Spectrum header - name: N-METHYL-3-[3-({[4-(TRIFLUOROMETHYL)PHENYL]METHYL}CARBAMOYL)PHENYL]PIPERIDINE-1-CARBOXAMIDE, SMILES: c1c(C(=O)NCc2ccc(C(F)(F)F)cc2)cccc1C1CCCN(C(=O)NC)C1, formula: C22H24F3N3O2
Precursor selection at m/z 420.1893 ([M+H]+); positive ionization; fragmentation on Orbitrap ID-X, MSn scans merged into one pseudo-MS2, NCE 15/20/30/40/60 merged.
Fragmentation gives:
# >30%
214.086 [C13H12NO2+] 420.189 [C22H25F3N3O2+]
# 5-30%
144.044 [C9H6NO+] 159.042 [C8H6F3+] 172.039 188.107 [C12H14NO+] 216.102 [C13H14NO2+] 263.139 363.168 [C20H22F3N2O+] 389.147 [C21H20F3N2O2+]
# <5%
89.038 [C7H5+] 91.054 [C7H7+] 115.054 [C9H7+] 116.049 [C8H6N+] 117.070 [C9H9+] 119.049 [C8H7O+] 130.065 [C9H8N+] 131.049 [C9H7O+] 141.070 [C11H9+]
